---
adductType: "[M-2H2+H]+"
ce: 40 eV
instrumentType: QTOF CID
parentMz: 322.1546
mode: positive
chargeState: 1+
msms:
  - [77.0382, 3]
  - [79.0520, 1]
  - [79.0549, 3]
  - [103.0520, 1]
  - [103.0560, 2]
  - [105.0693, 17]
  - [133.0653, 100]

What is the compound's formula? C19H23N3O2
Substructure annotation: amide; benzene ring; piperidine; pyrimidine
Proposed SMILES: n1cncc(C(=O)N2CCC(Oc3ccccc3)CC2)c1C(C)C
